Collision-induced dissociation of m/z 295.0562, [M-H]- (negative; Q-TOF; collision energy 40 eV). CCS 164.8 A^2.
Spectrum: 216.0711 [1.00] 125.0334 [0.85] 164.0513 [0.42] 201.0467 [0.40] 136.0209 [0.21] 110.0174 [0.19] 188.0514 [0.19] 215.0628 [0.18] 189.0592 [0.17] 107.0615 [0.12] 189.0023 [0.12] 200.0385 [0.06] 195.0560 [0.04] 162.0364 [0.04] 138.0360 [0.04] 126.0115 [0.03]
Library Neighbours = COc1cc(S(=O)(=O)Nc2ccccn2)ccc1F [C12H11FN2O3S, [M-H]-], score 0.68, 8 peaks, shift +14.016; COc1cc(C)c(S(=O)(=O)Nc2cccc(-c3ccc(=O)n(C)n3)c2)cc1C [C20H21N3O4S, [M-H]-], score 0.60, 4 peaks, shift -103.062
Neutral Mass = 296.0631
Formula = C13H13FN2O3S
Fragments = 189.0023 C7H6FO3S-, 110.0174 C6H3FO-, 107.0615 C6H7N2-
Smiles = COc1cc(S(=O)(=O)Nc2ncccc2C)ccc1F
Name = 4-fluoro-3-methoxy-N-(3-methylpyridin-2-yl)benzene-1-sulfonamide
